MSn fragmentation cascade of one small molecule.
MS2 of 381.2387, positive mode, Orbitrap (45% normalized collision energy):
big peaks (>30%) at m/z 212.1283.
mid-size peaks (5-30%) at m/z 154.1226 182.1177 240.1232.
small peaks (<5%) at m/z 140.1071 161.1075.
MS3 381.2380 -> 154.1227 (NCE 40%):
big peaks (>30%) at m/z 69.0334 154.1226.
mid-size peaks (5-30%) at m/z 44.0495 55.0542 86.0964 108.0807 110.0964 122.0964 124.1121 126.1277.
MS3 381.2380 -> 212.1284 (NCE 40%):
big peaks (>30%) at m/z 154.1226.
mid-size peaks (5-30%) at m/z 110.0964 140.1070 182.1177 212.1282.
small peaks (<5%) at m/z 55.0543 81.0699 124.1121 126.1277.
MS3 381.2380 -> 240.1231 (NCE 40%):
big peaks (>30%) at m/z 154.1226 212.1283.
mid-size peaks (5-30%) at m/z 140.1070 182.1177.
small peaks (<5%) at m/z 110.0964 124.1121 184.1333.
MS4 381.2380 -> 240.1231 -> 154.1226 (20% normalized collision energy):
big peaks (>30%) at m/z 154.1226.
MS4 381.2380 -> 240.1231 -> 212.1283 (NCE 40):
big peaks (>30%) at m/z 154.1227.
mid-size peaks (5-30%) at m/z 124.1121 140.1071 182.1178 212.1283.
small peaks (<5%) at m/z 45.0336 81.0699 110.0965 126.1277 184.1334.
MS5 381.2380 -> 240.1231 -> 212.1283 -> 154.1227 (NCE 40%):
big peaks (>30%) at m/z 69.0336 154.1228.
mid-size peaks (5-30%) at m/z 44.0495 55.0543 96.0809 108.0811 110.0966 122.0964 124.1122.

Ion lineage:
C20H33N2O5+ -(C11H17NO4)-> C9H16NO+
C20H33N2O5+ -(C9H15NO2)-> C11H18NO3+
C20H33N2O5+ -(C8H15NO)-> C12H18NO4+ -(C3H2O3)-> C9H16NO+
C20H33N2O5+ -(C8H15NO)-> C12H18NO4+ -(CO)-> C11H18NO3+ -(C2H2O2)-> C9H16NO+
1. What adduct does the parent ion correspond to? [M+H]+
2. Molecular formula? C20H32N2O5
3. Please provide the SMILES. CC1(C)CN(C(=O)COCC(=O)N2CC(C)(C)C3COCC32)C2COCC21
